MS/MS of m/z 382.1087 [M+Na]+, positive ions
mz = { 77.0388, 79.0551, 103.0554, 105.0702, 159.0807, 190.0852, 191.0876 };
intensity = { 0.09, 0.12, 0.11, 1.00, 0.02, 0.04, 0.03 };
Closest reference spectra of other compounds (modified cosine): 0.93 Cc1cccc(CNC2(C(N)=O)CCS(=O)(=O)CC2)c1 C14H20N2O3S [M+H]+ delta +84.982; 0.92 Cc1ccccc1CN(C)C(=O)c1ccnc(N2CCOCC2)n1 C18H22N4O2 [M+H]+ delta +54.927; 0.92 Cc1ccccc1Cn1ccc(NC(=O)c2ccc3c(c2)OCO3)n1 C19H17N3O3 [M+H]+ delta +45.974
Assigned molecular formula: C19H21NO4S
List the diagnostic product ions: 77.0388 = phenyl
Functional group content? sulfonamide, benzene ring, pyrrolidine
Candidate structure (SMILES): Cc1ccccc1CS(=O)(=O)N1CCCC1c1ccc2c(c1)OCO2
Which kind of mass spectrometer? Bruker timsTOF Pro 2
Energy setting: 60 eV
CCS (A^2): 175.6
